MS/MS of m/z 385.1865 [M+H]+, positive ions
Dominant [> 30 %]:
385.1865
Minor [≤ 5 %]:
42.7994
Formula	C20H24N4O4
Smiles	CCn1c(=O)c2c(nc(C=Cc3ccc(OC)c(OC)c3)n2C)n(CC)c1=O
Name	Istradefylline
Instrument	Orbitrap ID-X
Collision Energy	NCE 20
